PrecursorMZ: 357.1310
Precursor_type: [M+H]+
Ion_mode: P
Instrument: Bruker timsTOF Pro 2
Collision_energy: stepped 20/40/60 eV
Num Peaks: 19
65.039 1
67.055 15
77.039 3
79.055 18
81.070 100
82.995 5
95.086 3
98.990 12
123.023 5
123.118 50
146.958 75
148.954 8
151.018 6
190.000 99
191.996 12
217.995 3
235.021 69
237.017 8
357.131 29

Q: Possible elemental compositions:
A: C16H24N2O3S2 (+2.5 ppm), C21H18F2O3 (+3.7 ppm), C10H20F4N2O7 (+8.6 ppm); 92 CHNOPSFCl formulas within 10 ppm
Q: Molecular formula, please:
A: C16H24N2O3S2
Q: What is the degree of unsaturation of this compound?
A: 6
Q: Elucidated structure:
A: CC(NC(=O)CN(C)S(=O)(=O)c1cccs1)C1CC2CCC1C2
Q: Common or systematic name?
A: N-(1-{bicyclo[2.2.1]heptan-2-yl}ethyl)-2-(N-methylthiophene-2-sulfonamido)acetamide
